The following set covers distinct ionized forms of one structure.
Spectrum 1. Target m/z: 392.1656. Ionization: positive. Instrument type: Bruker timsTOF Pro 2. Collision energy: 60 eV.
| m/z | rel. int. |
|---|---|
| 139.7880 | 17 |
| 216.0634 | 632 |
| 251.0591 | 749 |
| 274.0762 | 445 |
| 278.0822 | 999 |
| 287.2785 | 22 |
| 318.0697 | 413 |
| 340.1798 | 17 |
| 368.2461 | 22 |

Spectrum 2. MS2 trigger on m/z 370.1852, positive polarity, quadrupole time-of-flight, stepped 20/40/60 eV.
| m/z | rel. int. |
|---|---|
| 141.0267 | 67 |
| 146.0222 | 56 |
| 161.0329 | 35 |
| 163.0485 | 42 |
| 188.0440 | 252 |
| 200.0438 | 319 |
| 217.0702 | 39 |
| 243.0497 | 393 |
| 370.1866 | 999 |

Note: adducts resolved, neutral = 369.1764 from 392.1656 as [M+Na]+, 369.1779 from 370.1852 as [M+H]+.
- Elemental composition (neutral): C17H22F3N5O
- What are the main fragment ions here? from the [M+H]+ precursor, 243.0497 C9H6F3N4O+; 217.0702 C8H8F3N4+; 200.0438 C8H5F3N3+; 188.0440 C7H5F3N3+
- 2D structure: CCCC1(CNC(=O)NCc2nnc3ccc(C(F)(F)F)cn23)CCC1
